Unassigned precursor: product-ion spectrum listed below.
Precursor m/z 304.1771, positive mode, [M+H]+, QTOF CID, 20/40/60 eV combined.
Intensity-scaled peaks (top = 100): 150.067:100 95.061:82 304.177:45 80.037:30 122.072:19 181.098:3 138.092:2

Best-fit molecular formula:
C15H21N5O2
Structure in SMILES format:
CN(C)c1cnc(C(=O)N2CCC(N3CCCC3=O)C2)cn1
